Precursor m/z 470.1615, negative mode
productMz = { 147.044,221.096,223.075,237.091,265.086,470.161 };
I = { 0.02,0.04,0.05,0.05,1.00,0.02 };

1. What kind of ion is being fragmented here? [M-H]-
2. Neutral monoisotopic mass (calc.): 471.1682
3. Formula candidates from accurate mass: C28H25NO6 (+1.2 ppm), C19H34ClNO8S (-1.3 ppm), C12H24F6N9O2P (-1.5 ppm), C22H26FN7S2 (+2.7 ppm), C26H22FN5O3 (-4.0 ppm); 128 CHNOPSFCl formulas within 5 ppm
4. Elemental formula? C28H25NO6
5. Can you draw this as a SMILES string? Cc1c(Cc2ccccc2)c(=O)oc2cc(OCC(=O)NC(Cc3ccccc3)C(=O)O)ccc12
6. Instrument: Orbitrap ID-X
7. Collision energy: merged NCE 20/30/60
